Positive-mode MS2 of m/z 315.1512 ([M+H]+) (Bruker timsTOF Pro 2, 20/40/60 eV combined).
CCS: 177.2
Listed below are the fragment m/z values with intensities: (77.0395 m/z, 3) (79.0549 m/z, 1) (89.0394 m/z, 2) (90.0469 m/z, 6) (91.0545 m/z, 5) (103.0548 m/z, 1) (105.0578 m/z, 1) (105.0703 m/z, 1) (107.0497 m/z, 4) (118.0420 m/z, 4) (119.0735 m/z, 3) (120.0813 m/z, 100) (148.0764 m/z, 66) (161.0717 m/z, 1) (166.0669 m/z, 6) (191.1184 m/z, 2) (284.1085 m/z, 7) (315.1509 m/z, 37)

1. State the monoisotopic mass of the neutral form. 314.1431
2. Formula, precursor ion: C18H20FN2O2+
3. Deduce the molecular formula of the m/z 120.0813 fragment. C8H10N+
4. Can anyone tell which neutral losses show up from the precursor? CH5N (methylamine) to 284.1085
5. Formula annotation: C18H19FN2O2
6. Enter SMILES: c12c(F)cccc1OCCN(Cc1ccc(C(=O)NC)cc1)C2
7. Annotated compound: 4-[(6-fluoro-2,3,4,5-tetrahydro-1,4-benzoxazepin-4-yl)methyl]-N-methylbenzamide
